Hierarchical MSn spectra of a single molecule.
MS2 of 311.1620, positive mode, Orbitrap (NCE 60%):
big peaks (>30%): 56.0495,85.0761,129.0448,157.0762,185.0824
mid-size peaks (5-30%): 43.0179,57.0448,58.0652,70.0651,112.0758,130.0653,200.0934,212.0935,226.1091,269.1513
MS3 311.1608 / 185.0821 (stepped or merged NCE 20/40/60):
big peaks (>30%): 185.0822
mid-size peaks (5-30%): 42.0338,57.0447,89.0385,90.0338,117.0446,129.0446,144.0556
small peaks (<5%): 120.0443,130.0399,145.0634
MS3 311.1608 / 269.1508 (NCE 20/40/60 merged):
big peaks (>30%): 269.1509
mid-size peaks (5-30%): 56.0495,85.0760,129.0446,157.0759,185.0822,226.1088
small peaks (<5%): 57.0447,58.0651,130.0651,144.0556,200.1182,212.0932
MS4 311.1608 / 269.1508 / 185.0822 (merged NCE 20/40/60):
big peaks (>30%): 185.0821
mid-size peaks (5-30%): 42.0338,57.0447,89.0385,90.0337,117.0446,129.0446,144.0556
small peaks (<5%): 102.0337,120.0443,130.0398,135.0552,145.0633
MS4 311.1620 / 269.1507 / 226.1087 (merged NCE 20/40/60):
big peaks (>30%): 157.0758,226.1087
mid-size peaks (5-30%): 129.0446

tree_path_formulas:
C16H19N6O+, minus C6H10N2O gives C10H9N4+
C16H19N6O+, minus C2H2O gives C14H17N6+, minus C4H8N2 gives C10H9N4+
C16H19N6O+, minus C2H2O gives C14H17N6+, minus C2H5N gives C12H12N5+
adduct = [M+H]+
formula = C16H18N6O
smiles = c1(N2CCN(C(C)=O)CC2)nn2c(C)nnc2c2ccccc12
